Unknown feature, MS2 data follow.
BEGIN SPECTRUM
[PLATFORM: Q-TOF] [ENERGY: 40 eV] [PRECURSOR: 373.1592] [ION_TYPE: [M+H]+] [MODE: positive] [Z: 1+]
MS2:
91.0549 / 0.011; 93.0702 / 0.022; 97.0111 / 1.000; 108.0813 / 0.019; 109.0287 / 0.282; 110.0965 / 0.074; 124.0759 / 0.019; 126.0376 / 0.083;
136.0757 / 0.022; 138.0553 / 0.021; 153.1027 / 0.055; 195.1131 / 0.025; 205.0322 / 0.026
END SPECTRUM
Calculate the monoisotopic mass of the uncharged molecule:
372.1508
Which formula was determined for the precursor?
C20H25N2O3S+
Fragmentation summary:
126.0376 C6H8NS+; 110.0965 C7H12N+; 109.0287 C6H5O2+; 97.0111 C5H5S+
What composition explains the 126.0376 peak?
C6H8NS+
Which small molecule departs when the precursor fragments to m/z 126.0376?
C14H17NO3
Determine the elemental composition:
C20H24N2O3S
How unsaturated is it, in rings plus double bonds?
10
Which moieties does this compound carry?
amide, piperidine, furan, thiophene
Please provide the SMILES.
CC(=O)N(Cc1ccsc1)C1CC12CCN(C(=O)c1occc1C)CC2
